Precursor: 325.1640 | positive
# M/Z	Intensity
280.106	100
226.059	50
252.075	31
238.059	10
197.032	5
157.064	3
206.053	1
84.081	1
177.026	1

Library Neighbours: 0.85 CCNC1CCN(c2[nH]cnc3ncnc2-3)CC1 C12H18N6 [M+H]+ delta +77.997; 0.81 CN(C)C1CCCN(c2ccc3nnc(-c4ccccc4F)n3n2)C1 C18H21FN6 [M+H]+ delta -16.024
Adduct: [M+H]+
Neutral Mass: 324.1562
Candidate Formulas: C16H19F3N4 (+1.7 ppm), C13H21ClN8 (-3.2 ppm), C18H28OS2 (-4.4 ppm), C15H27Cl2FN2 (+9.8 ppm), C16H24F4S (+10.0 ppm); 34 CHNOPSFCl formulas within 10 ppm
Formula: C16H19F3N4
Neutral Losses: C2H7N (dimethylamine or ethylamine) to 280.106
Rdbe: 8
Groups: tertiary amine, benzene ring, piperidine, pyrimidine, trifluoromethyl
Smiles: CN(C)C1CCCN(c2ncnc3c(C(F)(F)F)cccc23)C1
Instrument: Bruker timsTOF Pro 2
Collision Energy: 40 eV
Ccs: 171.5
